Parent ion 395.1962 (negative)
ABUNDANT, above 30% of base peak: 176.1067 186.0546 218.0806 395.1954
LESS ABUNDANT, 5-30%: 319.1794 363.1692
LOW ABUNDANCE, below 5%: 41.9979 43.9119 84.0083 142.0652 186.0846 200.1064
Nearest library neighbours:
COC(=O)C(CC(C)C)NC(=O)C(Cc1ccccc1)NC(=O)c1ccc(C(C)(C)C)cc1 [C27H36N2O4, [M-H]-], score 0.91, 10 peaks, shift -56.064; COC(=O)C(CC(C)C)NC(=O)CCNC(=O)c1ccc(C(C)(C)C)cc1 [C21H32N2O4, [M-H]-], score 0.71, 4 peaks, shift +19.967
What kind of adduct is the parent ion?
[M-H]-
Neutral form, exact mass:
396.2049
What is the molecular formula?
C23H28N2O4
Parent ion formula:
C23H27N2O4-
Q: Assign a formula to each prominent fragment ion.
218.0806 C12H12NO3-; 186.0546 C11H8NO2-; 176.1067 C11H14NO-
Proposed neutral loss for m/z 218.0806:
C11H15NO
Substructures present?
ester; amide; methoxy; benzene ring
Compound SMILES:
COC(=O)CNC(=O)C(Cc1ccccc1)NC(=O)c1ccc(C(C)(C)C)cc1
Which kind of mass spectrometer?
Orbitrap ID-X
Collision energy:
20% (normalized)
